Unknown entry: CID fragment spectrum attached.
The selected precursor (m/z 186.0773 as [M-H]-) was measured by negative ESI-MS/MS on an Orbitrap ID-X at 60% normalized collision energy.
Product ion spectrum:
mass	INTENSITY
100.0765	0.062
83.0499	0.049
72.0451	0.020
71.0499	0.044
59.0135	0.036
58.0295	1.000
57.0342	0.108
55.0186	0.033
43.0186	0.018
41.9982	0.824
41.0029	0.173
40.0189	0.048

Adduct [M-H]- -> M = 186.0773 + 1.0073 = 187.0846 Da
Only C8H13NO4 fits within 5 ppm (+0.6 ppm, RDBE 3).
Annotated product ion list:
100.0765 C5H10NO-, loss of C3H2O3
83.0499 C5H7O-, loss of C3H5NO3
71.0499 C4H7O-, loss of C4H5NO3
59.0135 C2H3O2-, loss of C6H9NO2; acetate or sugar cross-ring ion
58.0295 C2H4NO-, loss of C6H8O3
57.0342 C3H5O-, loss of C5H7NO3
41.9982 CNO-, loss of C7H12O3; cyanate
41.0029 C2HO-, loss of C6H11NO3
40.0189 C2H2N-, loss of C6H10O4
Proposed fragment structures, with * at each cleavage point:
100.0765 *CCC(=O)C(C)N*
83.0499 *CCC(=O)C(*)C
71.0499 *CC(=O)C(*)C
59.0135 *CC(=O)O
Assigned: Alaremycin 2 / C8H13NO4 / CC(=O)NC(C)C(=O)CCC(=O)O
Any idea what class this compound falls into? Medium-chain keto acids and derivatives
